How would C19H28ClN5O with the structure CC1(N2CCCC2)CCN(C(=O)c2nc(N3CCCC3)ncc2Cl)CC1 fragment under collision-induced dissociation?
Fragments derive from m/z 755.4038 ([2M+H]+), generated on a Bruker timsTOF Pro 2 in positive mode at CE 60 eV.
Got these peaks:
72.082 (159)(C4H10N+)  81.070 (59)(C6H9+)  84.081 (92)(C5H10N+)  210.043 (26)(C9H9ClN3O+)  227.070 (337)(C9H12ClN4O+)  239.070 (421)(C10H12ClN4O+)  307.132 (1000)(C15H20ClN4O+)  378.206 (444)(C19H29ClN5O+)
